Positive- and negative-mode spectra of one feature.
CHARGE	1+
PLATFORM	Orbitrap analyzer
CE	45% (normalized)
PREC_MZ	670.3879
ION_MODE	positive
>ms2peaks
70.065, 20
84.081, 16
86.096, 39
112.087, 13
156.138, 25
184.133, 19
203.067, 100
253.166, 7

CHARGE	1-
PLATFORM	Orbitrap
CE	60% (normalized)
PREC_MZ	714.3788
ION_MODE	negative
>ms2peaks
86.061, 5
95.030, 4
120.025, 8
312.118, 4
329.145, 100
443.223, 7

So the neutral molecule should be 669.3806 from 670.3879 as [M+H]+; 669.3806 from 714.3788 as [M+HCOO]-.
{"formula": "C35H49F2N7O4", "fragments": "from the [M+HCOO]- precursor, 120.025 C7H3FN-; 95.030 C6H4F-; 86.061 C4H8NO-", "class": "Carboxylic acids and derivatives / Amino acids, peptides, and analogues", "smiles": "c1(F)ccc(C(NC(=O)C2(NC(=O)C(CCCN=C(N)N)NC(=O)C(CC)(CC)NC(=O)C(C)C)CCCC2)c2ccc(F)cc2)cc1"}
